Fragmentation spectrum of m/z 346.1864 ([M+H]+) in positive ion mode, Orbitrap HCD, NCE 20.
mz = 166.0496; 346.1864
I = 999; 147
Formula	C17H23N5O3
Precursor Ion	C17H24N5O3+
Fragments	166.0496 C8H8NO3+
Groups	amide, methoxy, pyridine, piperidine
Smiles	CCc1nc(C2CCN(C(=O)c3ccc(OC)nc3OC)CC2)n[nH]1
Name	3-[4-(5-ETHYL-4H-1,2,4-TRIAZOL-3-YL)PIPERIDINE-1-CARBONYL]-2,6-DIMETHOXYPYRIDINE
